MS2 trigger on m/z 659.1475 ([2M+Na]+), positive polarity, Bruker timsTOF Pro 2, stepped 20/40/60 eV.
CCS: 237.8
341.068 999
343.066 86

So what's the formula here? C14H14N4O3S
Fragmentation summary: 341.068 C14H14N4NaO3S+
Note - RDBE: 10
